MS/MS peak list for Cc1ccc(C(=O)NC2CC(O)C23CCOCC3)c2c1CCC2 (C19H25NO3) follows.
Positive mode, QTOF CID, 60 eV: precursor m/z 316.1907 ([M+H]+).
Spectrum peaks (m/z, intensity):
(159.081 259) [C11H11O+], (131.086 722) [C10H11+], (129.070 246) [C10H9+], (128.062 55) [C10H8+], (116.062 597) [C9H8+], (115.055 294) [C9H7+], (105.070 42) [C8H9+], (103.054 52) [C8H7+], (91.054 999) [C7H7+]
Ion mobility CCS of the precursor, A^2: 176.7
